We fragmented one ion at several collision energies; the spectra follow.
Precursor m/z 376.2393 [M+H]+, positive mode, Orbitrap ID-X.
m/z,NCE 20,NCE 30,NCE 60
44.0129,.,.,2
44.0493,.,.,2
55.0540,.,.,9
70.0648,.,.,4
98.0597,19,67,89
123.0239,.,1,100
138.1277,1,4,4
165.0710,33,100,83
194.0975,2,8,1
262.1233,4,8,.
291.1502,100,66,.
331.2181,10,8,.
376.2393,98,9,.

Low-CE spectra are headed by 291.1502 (C16H20FN2O2+); high-CE spectra are headed by 123.0239 (C7H4FO+).
formula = C21H30FN3O2
name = Pipamperone
smiles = NC(=O)C1(N2CCCCC2)CCN(CCCC(=O)c2ccc(F)cc2)CC1
